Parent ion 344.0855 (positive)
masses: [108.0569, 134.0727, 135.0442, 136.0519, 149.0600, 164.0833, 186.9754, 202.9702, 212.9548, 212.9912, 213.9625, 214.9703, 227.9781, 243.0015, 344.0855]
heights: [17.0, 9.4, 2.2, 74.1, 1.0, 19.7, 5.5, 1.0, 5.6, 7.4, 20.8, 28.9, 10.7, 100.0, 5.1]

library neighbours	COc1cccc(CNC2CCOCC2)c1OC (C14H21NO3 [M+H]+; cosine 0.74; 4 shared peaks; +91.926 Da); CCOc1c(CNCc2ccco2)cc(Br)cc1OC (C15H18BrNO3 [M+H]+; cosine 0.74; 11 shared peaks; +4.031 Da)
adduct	[M+H]+
formula	C15H22BrNO3
fragments	243.0015 C10H12BrO2+, 214.9703 C8H8BrO2+, 213.9625 C8H7BrO2+
smiles	CCOc1c(CNCC2CCCO2)cc(Br)cc1OC
instrument	Orbitrap ID-X
collision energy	30% (normalized)
